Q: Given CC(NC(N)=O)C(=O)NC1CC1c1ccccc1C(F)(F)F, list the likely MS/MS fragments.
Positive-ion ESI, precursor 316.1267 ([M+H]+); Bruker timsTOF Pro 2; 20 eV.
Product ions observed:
mass=87.0565, height=28
mass=202.0850, height=100
mass=273.1215, height=87
